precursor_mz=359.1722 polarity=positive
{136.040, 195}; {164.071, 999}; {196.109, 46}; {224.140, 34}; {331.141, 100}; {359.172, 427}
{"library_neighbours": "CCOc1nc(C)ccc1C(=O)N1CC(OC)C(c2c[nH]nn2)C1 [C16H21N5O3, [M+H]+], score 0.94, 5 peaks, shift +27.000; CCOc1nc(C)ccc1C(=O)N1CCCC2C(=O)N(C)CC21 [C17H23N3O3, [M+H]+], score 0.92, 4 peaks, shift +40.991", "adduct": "[M+H]+", "formula": "C18H22N4O4", "neutral_losses": "C2H4 (ethylene) to 331.141", "smiles": "CCOc1nc(C)ccc1C(=O)N1CC2COCC2(c2nnc(C)o2)C1", "instrument": "Bruker timsTOF Pro 2", "collision_energy": "20 eV", "ccs": "185.8"}
